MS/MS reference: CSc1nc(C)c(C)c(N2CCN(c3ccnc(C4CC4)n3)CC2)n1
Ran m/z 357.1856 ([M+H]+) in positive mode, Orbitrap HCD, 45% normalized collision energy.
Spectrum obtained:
S (>30%): m/z 162.103 [C9H12N3+] 188.118 [C11H14N3+] 196.090 [C9H14N3S+] 222.106 [C11H16N3S+] 357.186 [C18H25N6S+]
W (<5%): m/z 135.092 176.118 [C10H14N3+] 223.101 [C10H15N4S+]
